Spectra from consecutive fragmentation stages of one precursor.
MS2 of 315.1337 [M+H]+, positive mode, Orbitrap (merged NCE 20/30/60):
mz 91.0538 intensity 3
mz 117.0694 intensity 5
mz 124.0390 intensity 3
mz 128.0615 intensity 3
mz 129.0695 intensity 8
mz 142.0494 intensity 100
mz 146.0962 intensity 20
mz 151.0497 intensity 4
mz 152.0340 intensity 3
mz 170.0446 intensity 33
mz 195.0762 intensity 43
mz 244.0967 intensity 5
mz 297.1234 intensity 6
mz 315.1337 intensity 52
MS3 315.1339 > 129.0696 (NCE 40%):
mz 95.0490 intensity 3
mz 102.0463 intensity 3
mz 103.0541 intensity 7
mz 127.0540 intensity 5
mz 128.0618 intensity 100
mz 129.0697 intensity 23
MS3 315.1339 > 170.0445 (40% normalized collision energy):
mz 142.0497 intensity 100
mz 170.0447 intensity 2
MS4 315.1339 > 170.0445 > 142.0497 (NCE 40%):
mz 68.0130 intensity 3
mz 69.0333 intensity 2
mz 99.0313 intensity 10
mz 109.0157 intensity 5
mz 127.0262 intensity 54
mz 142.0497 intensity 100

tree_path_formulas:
C17H19N2O4+ -(C7H10N2O4)-> C10H9+
1. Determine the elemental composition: C17H18N2O4
2. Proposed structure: COc1c[nH]c(C(=O)N2CCOC(c3ccccc3)C2)cc1=O
